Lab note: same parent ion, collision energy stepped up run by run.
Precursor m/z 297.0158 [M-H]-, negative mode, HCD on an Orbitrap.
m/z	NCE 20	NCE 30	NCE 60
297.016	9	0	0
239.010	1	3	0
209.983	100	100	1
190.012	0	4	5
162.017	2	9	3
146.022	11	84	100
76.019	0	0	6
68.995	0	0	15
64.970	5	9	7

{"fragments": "146.022 C6H3F3N-, 68.995 CF3-", "formula": "C9H9F3N2O4S", "smiles": "c1cc(C(F)(F)F)ncc1S(=O)(=O)N(C)CC(=O)O"}
